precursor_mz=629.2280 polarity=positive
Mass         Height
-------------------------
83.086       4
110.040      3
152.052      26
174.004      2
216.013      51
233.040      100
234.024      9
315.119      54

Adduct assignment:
[2M+H]+
Neutral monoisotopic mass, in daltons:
314.1100
Deduce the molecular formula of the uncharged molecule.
C14H19FN2O3S
Note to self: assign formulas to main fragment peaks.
83.086 C6H11+
What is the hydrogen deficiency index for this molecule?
6
Top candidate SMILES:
CC(=O)Nc1cc(S(=O)(=O)NC2CCCC2C)ccc1F
Instrument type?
Bruker timsTOF Pro 2
Energy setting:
20/40/60 eV combined
CCS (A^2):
229.8
